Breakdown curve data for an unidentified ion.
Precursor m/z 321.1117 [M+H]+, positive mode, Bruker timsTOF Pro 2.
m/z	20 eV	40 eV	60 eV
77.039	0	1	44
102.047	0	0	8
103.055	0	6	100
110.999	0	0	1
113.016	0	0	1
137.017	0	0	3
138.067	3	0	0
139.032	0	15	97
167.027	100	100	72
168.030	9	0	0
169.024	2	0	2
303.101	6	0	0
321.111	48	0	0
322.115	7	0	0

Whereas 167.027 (C9H8ClO+) is the most intense fragment under gentle conditions, 103.055 (C8H7+) prevails under harsh ones.
1. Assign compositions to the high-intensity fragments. 167.027 C9H8ClO+, 139.032 C8H8Cl+, 103.055 C8H7+, 77.039 C6H5+
2. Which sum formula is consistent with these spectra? C15H17ClN4O2
3. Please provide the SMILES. Cc1cc(Cl)c(C(=O)NC2CCOC2c2ncn[nH]2)cc1C
